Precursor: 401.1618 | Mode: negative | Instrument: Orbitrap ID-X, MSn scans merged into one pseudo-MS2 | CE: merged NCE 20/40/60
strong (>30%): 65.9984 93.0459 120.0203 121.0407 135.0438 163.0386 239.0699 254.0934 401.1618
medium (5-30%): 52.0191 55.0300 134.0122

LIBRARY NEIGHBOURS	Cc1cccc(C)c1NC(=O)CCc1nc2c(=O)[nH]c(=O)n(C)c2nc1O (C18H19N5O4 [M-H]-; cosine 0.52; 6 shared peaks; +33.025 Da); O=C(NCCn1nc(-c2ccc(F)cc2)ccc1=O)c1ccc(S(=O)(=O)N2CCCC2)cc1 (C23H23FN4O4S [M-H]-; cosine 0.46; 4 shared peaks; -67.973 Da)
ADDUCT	[M-H]-
FORMULA	C23H22N4O3
FRAGMENTS	254.0934 C14H12N3O2-; 163.0386 C7H5N3O2-; 135.0438 C6H5N3O-; 52.0191 C3H2N-
RDBE	15
SMILES	CC(NC(=O)c1cn(C)c2c(=O)n(Cc3ccccc3)c(=O)[nH]c12)c1ccccc1
